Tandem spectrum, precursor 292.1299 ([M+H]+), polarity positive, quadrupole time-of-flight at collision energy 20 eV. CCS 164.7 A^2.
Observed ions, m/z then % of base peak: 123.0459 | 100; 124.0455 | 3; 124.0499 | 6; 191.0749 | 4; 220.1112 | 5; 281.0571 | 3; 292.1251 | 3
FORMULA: C14H17N3O4
PRECURSOR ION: C14H18N3O4+
FRAGMENTS: 220.1112 C11H14N3O2+, 123.0459 C7H7O2+
SMILES: Cc1cc(C(=O)N2CCOCC2c2nnc(C)o2)c(C)o1
